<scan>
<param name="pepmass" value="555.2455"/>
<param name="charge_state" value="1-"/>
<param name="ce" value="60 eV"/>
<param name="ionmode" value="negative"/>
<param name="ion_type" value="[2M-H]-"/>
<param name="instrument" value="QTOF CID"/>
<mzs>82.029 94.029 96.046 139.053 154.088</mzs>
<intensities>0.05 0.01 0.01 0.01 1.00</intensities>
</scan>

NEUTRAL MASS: 278.1267
FORMULA: C14H18N2O4
SMILES: c1c(CC(=O)N2CCC3(CC2)CC3C(=O)O)noc1C
NAME: 6-[2-(5-methyl-1,2-oxazol-3-yl)acetyl]-6-azaspiro[2.5]octane-1-carboxylic acid
